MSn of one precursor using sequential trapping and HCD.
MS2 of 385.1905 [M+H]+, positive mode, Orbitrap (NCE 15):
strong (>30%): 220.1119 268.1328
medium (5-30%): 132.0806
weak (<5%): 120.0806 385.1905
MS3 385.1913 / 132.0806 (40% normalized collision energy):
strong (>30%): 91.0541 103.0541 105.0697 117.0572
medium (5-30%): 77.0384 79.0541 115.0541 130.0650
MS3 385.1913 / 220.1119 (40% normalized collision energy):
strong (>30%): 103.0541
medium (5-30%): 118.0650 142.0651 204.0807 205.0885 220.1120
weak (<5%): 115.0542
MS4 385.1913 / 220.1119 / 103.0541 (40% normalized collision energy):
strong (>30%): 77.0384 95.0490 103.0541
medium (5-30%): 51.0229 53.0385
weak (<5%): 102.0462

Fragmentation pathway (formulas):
C25H25N2O2+, minus C16H15NO2 gives C9H10N+
C25H25N2O2+, minus C9H11NO2 gives C16H14N+, minus C8H7N gives C8H7+
Based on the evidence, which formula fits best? C25H24N2O2
Identify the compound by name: N-[2-(1H-indol-3-yl)-2-phenylethyl]-2-(3-methylphenoxy)acetamide
Top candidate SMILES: Cc1cccc(OCC(=O)NCC(c2ccccc2)c2c[nH]c3ccccc23)c1
